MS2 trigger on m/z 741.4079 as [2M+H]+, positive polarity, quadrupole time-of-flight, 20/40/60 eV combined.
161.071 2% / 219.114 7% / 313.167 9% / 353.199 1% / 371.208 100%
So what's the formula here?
C20H26N4O3
Precursor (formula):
C40H53N8O6+
What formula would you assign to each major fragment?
371.208 C20H27N4O3+; 313.167 C17H21N4O2+; 219.114 C12H15N2O2+
Structural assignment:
Cc1cc(C2CCCN2C(=O)c2ccc(N3CC(C)OC(C)C3)nc2)on1
